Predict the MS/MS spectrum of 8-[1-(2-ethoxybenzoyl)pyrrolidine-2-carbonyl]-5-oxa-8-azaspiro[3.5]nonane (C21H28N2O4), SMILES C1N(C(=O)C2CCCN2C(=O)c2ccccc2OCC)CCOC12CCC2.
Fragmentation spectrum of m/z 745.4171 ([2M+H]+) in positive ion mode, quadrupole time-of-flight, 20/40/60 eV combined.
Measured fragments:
103.055 (14)
121.066 (16)
122.068 (9)
149.060 (100)
218.117 (48)
218.122 (11)
246.113 (96)
373.212 (62)
